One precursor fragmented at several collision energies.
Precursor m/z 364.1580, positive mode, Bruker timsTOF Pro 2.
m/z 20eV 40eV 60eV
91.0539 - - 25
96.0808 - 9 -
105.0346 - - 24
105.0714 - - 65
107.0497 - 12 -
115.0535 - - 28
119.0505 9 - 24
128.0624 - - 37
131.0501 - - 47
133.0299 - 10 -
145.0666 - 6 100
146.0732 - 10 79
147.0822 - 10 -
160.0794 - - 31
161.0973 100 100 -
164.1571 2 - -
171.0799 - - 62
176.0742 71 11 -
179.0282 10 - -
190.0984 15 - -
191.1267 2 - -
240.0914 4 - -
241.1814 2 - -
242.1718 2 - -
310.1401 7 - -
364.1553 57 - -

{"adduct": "[M+H]+", "fragments": "190.0984 C12H14O2+, 176.0742 C7H14NO2S+, 171.0799 C12H11O+, 161.0973 C11H13O+, 160.0794 C7H14NOS+, 146.0732 C10H10O+, 131.0501 C9H7O+, 128.0624 C10H8+", "formula": "C19H25NO4S", "smiles": "CC1(C)CC(C(=O)N(CC=C)C2CCS(=O)(=O)C2)c2ccccc2O1", "name": "N-(1,1-dioxo-1lambda6-thiolan-3-yl)-2,2-dimethyl-N-(prop-2-en-1-yl)-3,4-dihydro-2H-1-benzopyran-4-carboxamide"}
